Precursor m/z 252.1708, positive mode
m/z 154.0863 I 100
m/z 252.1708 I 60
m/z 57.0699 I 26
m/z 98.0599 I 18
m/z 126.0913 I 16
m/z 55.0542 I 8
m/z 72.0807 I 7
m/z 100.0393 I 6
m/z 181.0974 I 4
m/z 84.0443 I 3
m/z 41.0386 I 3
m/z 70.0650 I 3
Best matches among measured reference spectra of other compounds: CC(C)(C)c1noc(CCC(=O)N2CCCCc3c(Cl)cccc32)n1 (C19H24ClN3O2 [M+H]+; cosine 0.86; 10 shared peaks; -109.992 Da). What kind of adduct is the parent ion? [M+H]+. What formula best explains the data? C13H21N3O2. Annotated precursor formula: C13H22N3O2+. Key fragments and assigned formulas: 126.0913 C7H12NO+, 98.0599 C5H8NO+, 72.0807 C4H10N+, 57.0699 C4H9+, 55.0542 C4H7+. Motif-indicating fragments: 70.0650 = pyrrolinium (proline/pyrrolidine immonium), 57.0699 = butyl cation. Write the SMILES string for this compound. CC(C)(C)c1noc(CCC(=O)N2CCCC2)n1. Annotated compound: 3-(3-tert-butyl-1,2,4-oxadiazol-5-yl)-1-(pyrrolidin-1-yl)propan-1-one. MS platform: Orbitrap ID-X. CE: stepped or merged NCE 20/30/60.
